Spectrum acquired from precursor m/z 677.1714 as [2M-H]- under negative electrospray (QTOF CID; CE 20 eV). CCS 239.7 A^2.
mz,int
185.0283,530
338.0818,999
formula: C14H17N3O5S
fragments: 338.0818 C14H16N3O5S-
